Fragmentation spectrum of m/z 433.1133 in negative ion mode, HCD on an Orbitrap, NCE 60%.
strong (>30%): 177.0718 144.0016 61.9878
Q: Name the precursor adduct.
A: [M-H]-
Q: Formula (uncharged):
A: C22H21ClF2N2O3
Q: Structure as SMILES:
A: O=C1C(NC(=O)C2(c3ccc(F)cc3)CCOCC2)CCN1c1ccc(Cl)c(F)c1
Q: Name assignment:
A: N-[1-(4-chloro-3-fluorophenyl)-2-oxopyrrolidin-3-yl]-4-(4-fluorophenyl)oxane-4-carboxamide
